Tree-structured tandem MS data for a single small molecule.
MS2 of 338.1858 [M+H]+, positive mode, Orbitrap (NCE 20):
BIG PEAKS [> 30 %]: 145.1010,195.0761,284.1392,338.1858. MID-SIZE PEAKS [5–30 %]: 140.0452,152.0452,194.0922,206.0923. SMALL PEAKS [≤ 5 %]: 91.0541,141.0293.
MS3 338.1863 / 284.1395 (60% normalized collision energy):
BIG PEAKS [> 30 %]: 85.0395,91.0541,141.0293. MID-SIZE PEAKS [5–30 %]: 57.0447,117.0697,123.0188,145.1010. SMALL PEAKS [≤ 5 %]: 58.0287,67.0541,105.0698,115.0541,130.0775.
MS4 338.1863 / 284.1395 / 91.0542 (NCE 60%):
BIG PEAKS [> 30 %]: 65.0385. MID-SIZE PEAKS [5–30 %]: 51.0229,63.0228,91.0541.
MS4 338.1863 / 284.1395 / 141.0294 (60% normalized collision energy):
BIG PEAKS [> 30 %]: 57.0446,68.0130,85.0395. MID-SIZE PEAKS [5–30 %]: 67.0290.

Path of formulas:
C20H24N3O2+, minus C4H6 gives C16H18N3O2+, minus C9H11N3O2 gives C7H7+
FORMULA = C20H23N3O2
SMILES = O=C(c1cnc(OCC2CC2)cn1)N1CCCC1Cc1ccccc1
